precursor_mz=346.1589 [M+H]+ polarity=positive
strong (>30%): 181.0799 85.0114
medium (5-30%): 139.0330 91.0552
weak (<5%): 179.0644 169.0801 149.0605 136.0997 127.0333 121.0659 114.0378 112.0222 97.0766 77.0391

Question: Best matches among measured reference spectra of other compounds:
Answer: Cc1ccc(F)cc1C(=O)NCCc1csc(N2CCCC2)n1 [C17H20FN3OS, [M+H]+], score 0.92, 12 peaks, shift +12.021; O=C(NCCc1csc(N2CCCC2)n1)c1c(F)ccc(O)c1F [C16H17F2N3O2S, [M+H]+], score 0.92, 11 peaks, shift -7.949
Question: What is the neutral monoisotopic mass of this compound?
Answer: 345.1511
Question: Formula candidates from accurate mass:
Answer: C12H22F3N3O5 (+1.4 ppm), C18H23N3O2S (+1.5 ppm), C15H25Cl2N5 (+8.5 ppm); 58 CHNOPSFCl formulas within 10 ppm
Question: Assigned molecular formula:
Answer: C18H23N3O2S
Question: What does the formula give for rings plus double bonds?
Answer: 9
Question: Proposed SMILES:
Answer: COc1cc(C(=O)NCCc2csc(N3CCCC3)n2)ccc1C
Question: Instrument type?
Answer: Bruker timsTOF Pro 2
Question: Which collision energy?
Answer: 60 eV
Question: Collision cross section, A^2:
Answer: 186.5
